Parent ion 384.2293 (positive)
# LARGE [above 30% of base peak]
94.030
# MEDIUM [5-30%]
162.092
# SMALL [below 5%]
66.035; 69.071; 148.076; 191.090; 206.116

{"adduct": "[M+H]+", "formula": "C22H29N3O3", "fragments": "162.092 C10H12NO+, 148.076 C9H10NO+, 94.030 C5H4NO+, 66.035 C4H4N+", "rdbe": "10", "smiles": "COc1cc(OC)cc(N2CCC(NC(=O)c3cccn3C3CCCC3)C2)c1", "instrument": "Bruker timsTOF Pro 2", "collision_energy": "60 eV", "ccs": "199.7"}
